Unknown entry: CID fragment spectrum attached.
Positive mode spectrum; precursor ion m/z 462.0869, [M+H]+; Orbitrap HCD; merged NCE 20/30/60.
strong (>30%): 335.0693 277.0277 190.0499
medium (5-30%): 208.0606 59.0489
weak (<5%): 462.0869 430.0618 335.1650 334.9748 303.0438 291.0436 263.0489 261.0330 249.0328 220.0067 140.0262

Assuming [M+H]+, subtracting the adduct gives 462.0869 - 1.0073 = 461.0796 Da for the neutral.
Formula: C21H20ClN3O5S, -3.5 ppm, RDBE 13 (one of 182 candidates at 5 ppm).
Proposed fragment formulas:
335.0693 C15H15N2O5S+, loss of C6H6ClN
277.0277 C12H9N2O4S+, loss of C9H12ClNO
249.0328 C11H9N2O3S+, loss of C10H12ClNO2
220.0067 C10H6NO3S+, loss of C11H15ClN2O2
140.0262 C7H7ClN+, loss of C14H14N2O5S
59.0489 C3H7O+, loss of C18H14ClN3O4S
Fragment-to-structure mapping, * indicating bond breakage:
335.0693 *C(=O)CSc1nc2cc(C(=O)OC)ccc2c(=O)n1CCOC
59.0489 *CCOC
We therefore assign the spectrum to COCCn1c(SCC(=O)Nc2ccccc2Cl)nc2cc(C(=O)OC)ccc2c1=O, a compound of formula C21H20ClN3O5S.
